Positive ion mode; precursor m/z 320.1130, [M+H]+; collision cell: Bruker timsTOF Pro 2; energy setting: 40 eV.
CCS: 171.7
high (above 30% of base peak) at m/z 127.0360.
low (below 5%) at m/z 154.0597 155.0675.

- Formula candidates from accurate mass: C14H19F2NO3S (+1.1 ppm), C11H24Cl2FN3S (+1.6 ppm), C14H17ClF3N3 (-1.8 ppm), C9H22FN3O4S2 (+6.7 ppm), C10H19F2NO8 (-6.7 ppm); 53 CHNOPSFCl formulas within 10 ppm
- What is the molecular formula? C14H19F2NO3S
- Composition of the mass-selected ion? C14H20F2NO3S+
- What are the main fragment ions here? 155.0675 C9H9F2+; 127.0360 C7H5F2+
- Structural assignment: CCCS(=O)(=O)CC(=O)NCC(C)c1ccc(F)c(F)c1
- Identify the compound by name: N-[2-(3,4-difluorophenyl)propyl]-2-(propane-1-sulfonyl)acetamide
